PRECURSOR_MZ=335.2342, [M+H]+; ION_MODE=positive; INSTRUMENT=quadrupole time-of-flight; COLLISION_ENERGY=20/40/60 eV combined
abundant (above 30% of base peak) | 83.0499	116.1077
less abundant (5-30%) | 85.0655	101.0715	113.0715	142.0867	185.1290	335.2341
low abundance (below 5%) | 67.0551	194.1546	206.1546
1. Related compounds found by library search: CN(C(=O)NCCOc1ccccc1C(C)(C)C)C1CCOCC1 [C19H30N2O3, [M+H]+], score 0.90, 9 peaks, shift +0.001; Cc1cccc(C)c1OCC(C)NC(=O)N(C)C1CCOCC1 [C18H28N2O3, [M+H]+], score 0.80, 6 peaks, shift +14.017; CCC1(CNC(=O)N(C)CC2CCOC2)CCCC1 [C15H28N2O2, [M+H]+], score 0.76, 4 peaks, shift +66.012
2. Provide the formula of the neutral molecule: C19H30N2O3
3. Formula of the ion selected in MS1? C19H31N2O3+
4. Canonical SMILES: C(=O)(NCCOc1cccc(C(C)(C)C)c1)N(C)C1CCOCC1
5. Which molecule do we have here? 1-[2-(3-tert-butylphenoxy)ethyl]-3-methyl-3-(oxan-4-yl)urea
